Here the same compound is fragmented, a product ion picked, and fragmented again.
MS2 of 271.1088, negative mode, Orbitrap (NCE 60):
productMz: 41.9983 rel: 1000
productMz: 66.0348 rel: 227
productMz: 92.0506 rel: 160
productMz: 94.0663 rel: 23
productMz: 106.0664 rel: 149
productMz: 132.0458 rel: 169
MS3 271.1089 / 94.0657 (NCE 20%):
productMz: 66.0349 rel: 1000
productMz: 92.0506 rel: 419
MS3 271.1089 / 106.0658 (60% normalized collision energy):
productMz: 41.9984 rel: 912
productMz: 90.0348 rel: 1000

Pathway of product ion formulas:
C15H15N2O3-, minus C9H7NO3 gives C6H8N-
C15H15N2O3-, minus C8H7NO3 gives C7H8N-
Q: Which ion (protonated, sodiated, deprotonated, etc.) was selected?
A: [M-H]-
Q: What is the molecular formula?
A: C15H16N2O3
Q: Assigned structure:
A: Cc1ccc(C(=O)O)cc1NC(=O)C1(C#N)CCCC1
